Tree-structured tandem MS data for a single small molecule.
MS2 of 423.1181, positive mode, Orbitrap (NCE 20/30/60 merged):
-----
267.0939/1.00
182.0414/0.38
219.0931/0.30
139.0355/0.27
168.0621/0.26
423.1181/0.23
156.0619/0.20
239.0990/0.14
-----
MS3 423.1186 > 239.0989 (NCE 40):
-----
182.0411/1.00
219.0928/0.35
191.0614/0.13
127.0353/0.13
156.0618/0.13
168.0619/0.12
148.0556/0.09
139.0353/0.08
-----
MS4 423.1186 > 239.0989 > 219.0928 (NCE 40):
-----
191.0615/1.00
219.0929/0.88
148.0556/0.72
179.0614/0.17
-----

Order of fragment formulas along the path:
C20H21F2N2O4S+ -(C8H8O3S)-> C12H13F2N2O+ -(FH)-> C12H12FN2O+
1. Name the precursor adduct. [M+H]+
2. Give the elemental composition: C20H20F2N2O4S
3. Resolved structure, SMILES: Cc1ccc(S(=O)(=O)CCCN2C(=O)NC(C)(c3ccc(F)cc3F)C2=O)cc1
4. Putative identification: 5-(2,4-difluorophenyl)-5-methyl-3-[3-(4-methylbenzenesulfonyl)propyl]imidazolidine-2,4-dione
